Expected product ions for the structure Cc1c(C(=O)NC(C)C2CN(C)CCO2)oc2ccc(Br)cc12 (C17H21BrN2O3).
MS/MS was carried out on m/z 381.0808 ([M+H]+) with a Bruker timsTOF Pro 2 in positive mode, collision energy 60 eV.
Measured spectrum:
72.080	16	C4H10N+
82.065	19	C5H8N+
84.081	32	C5H10N+
88.076	18	C4H10NO+
99.068	14	C5H9NO+
102.047	99	C8H6+
114.046	12	C9H6+
128.107	55	C7H14NO+
180.965	46	C8H6Br+
236.955	100	C10H6BrO2+
Collision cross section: 194.5
